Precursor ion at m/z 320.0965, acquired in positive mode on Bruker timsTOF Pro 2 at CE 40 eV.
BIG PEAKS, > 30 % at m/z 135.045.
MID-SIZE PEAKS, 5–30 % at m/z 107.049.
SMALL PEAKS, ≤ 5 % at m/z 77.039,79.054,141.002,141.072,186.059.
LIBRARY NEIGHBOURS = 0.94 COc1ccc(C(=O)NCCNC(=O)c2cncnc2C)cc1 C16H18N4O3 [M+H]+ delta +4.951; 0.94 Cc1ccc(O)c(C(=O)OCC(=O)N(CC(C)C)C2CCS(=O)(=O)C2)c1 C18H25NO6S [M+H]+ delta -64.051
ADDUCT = [M+H]+
FORMULA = C16H17NO4S
FRAGMENTS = 186.059 C8H12NO2S+; 135.045 C8H7O2+; 107.049 C7H7O+; 79.054 C6H7+; 77.039 C6H5+
DIAGNOSTIC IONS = 77.039 = phenyl
SMILES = c1(C)ccc(C(=O)NCCS(=O)(=O)c2ccccc2)c(O)c1
